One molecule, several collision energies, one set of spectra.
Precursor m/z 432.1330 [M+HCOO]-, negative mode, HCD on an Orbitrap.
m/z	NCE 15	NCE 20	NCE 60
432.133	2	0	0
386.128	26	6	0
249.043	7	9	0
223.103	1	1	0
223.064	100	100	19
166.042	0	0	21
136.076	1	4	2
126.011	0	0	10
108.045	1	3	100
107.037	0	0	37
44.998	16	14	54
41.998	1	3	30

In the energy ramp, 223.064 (C11H12ClN2O-) starts as the base peak and 108.045 (C6H6NO-) ends as it.
Q: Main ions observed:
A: 386.128 C20H21ClN3O3-; 223.064 C11H12ClN2O-; 108.045 C6H6NO-; 41.998 CNO-
Q: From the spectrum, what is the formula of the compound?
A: C20H22ClN3O3
Q: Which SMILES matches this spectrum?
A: CCOc1ccccc1NC(=O)NCC1CC(=O)N(c2ccc(Cl)cc2)C1
